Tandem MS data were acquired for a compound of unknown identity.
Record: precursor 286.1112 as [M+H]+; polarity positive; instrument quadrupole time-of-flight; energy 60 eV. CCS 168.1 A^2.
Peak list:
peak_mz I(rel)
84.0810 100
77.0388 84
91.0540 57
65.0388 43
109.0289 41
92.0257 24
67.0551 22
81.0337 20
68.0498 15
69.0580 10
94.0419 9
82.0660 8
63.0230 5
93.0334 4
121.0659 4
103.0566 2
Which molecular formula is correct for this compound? C13H19NO4S
Structure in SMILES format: CCOc1ccc(S(=O)(=O)NCC2CCCO2)cc1
